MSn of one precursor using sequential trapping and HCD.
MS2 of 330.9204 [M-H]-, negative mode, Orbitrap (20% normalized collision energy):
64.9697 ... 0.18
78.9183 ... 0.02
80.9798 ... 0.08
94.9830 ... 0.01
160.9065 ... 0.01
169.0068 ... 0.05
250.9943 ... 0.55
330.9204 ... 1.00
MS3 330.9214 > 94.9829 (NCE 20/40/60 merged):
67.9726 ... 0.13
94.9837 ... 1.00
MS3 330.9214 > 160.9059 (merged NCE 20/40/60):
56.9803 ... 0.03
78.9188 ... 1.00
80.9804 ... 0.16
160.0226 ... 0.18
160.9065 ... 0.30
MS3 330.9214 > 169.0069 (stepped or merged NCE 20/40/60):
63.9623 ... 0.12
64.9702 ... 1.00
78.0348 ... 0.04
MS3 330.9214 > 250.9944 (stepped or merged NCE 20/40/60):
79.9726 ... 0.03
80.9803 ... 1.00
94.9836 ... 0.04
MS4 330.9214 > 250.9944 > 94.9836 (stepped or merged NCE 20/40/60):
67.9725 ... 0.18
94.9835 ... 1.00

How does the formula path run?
C10H8BrN2O2S2- -(C6H6N2O2S)-> C4H2BrS-
C10H8BrN2O2S2- -(C4H3BrS)-> C6H5N2O2S-
C10H8BrN2O2S2- -(BrH)-> C10H7N2O2S2-
{"formula": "C10H9BrN2O2S2", "smiles": "O=S(=O)(NCc1cccnc1)c1ccc(Br)s1", "name": "5-bromo-N-(3-pyridinylmethyl)-2-thiophenesulfonamide"}
